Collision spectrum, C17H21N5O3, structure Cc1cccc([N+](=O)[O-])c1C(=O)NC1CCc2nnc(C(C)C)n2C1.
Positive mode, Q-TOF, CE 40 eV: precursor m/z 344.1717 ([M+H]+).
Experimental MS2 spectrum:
Mass,RA
65.0397,0.032
95.0610,0.025
119.0495,0.077
122.0719,0.044
125.0955,0.123
134.0370,0.024
138.1033,0.096
148.0874,0.026
149.0955,0.036
152.1188,0.042
162.1034,0.063
164.0349,1.000
164.1190,0.598
174.0919,0.021
179.1297,0.116
182.1296,0.304
207.1252,0.028
344.1724,0.220
